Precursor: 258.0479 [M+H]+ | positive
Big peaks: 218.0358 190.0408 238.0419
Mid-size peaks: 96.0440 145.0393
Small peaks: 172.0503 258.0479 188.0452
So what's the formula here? C10H6F3N3O2
From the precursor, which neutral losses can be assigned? FH (hydrogen fluoride) to 238.0419
Groups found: carboxylic acid, pyridine, pyrazole, trifluoromethyl
Structural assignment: FC(F)(F)c1c(C(=O)O)cnn1-c1ccccn1
MS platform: Orbitrap ID-X
CE: 30% (normalized)
